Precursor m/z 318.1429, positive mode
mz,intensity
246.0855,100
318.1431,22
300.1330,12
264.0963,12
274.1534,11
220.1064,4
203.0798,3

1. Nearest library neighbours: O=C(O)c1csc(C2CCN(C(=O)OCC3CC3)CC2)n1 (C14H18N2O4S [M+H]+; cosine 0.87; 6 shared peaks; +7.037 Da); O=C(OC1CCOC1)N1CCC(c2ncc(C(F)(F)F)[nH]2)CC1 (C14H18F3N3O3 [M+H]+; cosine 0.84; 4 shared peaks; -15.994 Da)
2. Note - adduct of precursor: [M+H]+
3. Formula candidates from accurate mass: C9H24FN5O2S2 (+0.2 ppm), C14H18F3N3O2 (+1.6 ppm), C11H19N5O6 (+6.6 ppm); 39 CHNOPSFCl formulas within 10 ppm
4. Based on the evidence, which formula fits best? C14H18F3N3O2
5. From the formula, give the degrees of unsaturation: 6
6. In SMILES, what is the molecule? O=C(OCC1CC1)N1CCC(c2ncc(C(F)(F)F)[nH]2)CC1
7. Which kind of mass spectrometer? Bruker timsTOF Pro 2
8. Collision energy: 20 eV
9. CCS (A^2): 169.0
